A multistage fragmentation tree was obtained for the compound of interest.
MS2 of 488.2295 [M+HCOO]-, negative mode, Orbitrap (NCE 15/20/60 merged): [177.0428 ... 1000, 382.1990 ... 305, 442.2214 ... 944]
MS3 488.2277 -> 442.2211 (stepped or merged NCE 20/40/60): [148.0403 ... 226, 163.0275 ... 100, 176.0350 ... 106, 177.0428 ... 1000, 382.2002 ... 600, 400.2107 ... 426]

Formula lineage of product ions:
C26H34NO8- -(CH2O2)-> C25H32NO6-
Predicted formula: C25H33NO6
How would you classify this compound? Isoindoles
Enter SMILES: CC(=O)OC1CC2(C)C(CCC(C)C23Cc2c(O)cc4c(c2O3)CNC4=O)C(C)(C)C1O
Exam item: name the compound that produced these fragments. Stachyin A
